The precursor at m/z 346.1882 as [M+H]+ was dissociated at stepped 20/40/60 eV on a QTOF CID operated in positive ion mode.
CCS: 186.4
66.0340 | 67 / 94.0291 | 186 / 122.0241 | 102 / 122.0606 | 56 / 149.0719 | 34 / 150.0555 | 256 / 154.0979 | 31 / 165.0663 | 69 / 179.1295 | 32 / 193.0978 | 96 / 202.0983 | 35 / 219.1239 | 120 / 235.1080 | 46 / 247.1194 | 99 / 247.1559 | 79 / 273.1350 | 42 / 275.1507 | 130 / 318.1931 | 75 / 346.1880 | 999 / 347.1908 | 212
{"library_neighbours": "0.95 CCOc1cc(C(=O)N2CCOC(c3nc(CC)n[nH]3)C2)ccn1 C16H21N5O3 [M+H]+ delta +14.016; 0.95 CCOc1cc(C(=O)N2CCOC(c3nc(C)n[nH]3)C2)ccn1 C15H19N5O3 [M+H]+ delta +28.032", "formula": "C17H23N5O3", "precursor_ion": "C17H24N5O3+", "rdbe": "9", "smiles": "CCOc1cc(C(=O)N2CCOC(c3nc(C(C)C)n[nH]3)C2)ccn1"}
